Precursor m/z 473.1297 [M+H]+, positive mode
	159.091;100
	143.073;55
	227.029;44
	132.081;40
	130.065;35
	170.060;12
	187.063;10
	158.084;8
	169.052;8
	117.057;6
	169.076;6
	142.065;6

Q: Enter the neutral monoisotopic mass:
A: 472.1222
Q: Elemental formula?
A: C22H18F6N2O3
Q: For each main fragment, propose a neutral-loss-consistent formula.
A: 227.029 C9H5F6+, 187.063 C11H9NO2+, 170.060 C11H8NO+, 159.091 C10H11N2+, 158.084 C10H10N2+, 143.073 C10H9N+, 132.081 C9H10N+, 130.065 C9H8N+
Q: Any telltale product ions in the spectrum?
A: 159.091 = tryptophan immonium, 130.065 = indolylmethyl (quinolinium)
Q: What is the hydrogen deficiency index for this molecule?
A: 12
Q: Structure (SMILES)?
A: CC(=O)NC(Cc1c[nH]c2ccccc12)C(=O)OCc1cc(C(F)(F)F)cc(C(F)(F)F)c1
Q: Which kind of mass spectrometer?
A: Orbitrap ID-X
Q: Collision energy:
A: 60% (normalized)
